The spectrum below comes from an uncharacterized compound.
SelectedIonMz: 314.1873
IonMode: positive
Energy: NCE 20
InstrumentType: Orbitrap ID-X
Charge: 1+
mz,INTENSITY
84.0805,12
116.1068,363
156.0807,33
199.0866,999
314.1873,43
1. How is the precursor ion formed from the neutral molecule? [M+H]+
2. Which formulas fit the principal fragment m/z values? 199.0866 C12H11N2O+; 156.0807 C11H10N+; 116.1068 C6H14NO+
3. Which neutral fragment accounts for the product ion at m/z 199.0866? C6H13NO
4. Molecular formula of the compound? C18H23N3O2
5. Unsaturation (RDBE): 9
6. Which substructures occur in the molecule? methoxy; urea; benzene ring; pyridine; piperidine
7. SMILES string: COC1CCN(C(=O)NCCc2cccc3cccnc23)CC1
